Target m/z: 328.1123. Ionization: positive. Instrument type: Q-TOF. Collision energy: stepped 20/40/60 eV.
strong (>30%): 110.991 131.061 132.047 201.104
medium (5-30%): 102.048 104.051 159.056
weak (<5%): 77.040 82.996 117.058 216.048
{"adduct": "[M+H]+", "formula": "C17H17N3O2S", "smiles": "CCCc1nc(C(NC(=O)c2ccsc2)c2ccccc2)no1"}
